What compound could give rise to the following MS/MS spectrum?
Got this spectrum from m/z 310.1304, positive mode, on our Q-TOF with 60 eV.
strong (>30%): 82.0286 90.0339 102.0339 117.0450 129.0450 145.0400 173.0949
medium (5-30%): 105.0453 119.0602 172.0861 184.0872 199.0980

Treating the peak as [M+H]+ leaves a neutral of 310.1304 - 1.0073 = 309.1231 Da.
Accurate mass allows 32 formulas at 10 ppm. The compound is C16H15N5O2 (+1.8 ppm, 12 rings plus double bonds).
Main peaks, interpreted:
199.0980 C11H11N4+, loss of C5H5NO2
184.0872 C11H10N3+, loss of C5H6N2O2
172.0861 C10H10N3+, loss of C6H6N2O2
129.0450 C8H5N2+, loss of C8H11N3O2
102.0339 C7H4N+, loss of C9H12N4O2
90.0339 C6H4N+, loss of C10H12N4O2
82.0286 C4H4NO+, loss of C12H12N4O
Candidate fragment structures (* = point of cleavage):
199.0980 *Nc1cccc(-c2nc(C3CC3)n[nH]2)c1
184.0872 *c1cccc(-c2nc(C3CC3)n[nH]2)c1
90.0339 *Nc1cccc(*)c1
82.0286 *c1cc(C)no1
The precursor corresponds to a C16H15N5O2 species with structure C1CC1c1n[nH]c(-c2cccc(NC(=O)c3cc(C)no3)c2)n1.
A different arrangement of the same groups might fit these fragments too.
